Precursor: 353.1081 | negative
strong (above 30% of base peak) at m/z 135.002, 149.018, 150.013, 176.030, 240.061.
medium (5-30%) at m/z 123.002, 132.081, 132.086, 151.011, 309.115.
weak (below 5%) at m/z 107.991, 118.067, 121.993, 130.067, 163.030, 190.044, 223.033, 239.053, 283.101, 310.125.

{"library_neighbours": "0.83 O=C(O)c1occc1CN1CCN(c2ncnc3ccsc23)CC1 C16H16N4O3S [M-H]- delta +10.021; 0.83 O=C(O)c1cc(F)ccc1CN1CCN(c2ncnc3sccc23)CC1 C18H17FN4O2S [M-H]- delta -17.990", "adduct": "[M-H]-", "candidate_formulas": "C18H18N4O2S (+0.9 ppm), C14H23FO7S (+1.5 ppm), C8H22ClF2N6O3P (+1.7 ppm), C9H18F4N4O6 (-2.5 ppm), C10H16F6N4O3 (+7.7 ppm); 95 CHNOPSFCl formulas within 10 ppm", "formula": "C18H18N4O2S", "fragments": "309.115 C17H17N4S-, 283.101 C15H15N4S-, 190.044 C9H8N3S-, 176.030 C8H6N3S-, 150.013 C6H4N3S-, 149.018 C7H5N2S-, 135.002 C6H3N2S-, 132.081 C9H10N-", "groups": "carboxylic acid; tertiary amine; benzene ring; piperazine; thiophene; pyrimidine", "smiles": "O=C(O)c1ccccc1CN1CCN(c2ncnc3sccc23)CC1", "name": "2-[(4-{thieno[2,3-d]pyrimidin-4-yl}piperazin-1-yl)methyl]benzoic acid", "instrument": "Bruker timsTOF Pro 2", "collision_energy": "40 eV", "ccs": "188.2"}
